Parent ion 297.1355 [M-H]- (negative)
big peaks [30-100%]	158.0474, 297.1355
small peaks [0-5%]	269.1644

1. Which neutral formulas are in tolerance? C16H18N4O2 (-0.7 ppm), C13H27FO2S2 (-2.9 ppm), C9H15FN10O (+4.5 ppm), C13H24F2O3S (+4.5 ppm), C14H17F3N4 (+7.5 ppm); 28 CHNOPSFCl formulas within 10 ppm
2. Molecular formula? C16H18N4O2
3. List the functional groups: amide, primary amine, benzene ring, pyrrolidine, pyrimidine
4. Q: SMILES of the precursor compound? C12(N)CCC1CN(C(=O)c1ccc3c(=O)[nH]c(C)nc3c1)C2
5. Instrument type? Bruker timsTOF Pro 2
6. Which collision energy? 40 eV
7. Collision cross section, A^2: 182.3
